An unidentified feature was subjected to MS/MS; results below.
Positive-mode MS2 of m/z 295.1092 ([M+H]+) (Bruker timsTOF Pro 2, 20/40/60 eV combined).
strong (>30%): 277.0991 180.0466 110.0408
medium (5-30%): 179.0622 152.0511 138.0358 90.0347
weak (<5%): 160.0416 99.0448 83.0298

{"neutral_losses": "H2O (water) to 277.0991", "formula": "C14H15FN2O4", "smiles": "c1cc(F)c(NC(C)=O)cc1C(=O)NCC1(C(=O)O)CC1", "name": "1-{[(3-acetamido-4-fluorophenyl)formamido]methyl}cyclopropane-1-carboxylic acid"}
